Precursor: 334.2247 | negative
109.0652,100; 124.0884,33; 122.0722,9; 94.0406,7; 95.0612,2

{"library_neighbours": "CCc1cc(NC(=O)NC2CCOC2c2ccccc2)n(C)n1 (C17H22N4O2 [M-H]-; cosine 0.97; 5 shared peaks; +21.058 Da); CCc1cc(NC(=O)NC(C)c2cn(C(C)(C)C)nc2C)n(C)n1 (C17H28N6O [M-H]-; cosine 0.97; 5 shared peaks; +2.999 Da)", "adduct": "[M-H]-", "neutral_mass": "335.2321", "formula": "C17H29N5O2", "smiles": "CCc1cc(NC(=O)NC2CCN(CC3CCOC3)CC2)n(C)n1", "name": "3-(3-ethyl-1-methyl-1H-pyrazol-5-yl)-1-{1-[(oxolan-3-yl)methyl]piperidin-4-yl}urea", "instrument": "Bruker timsTOF Pro 2", "collision_energy": "60 eV", "ccs": "200.4"}
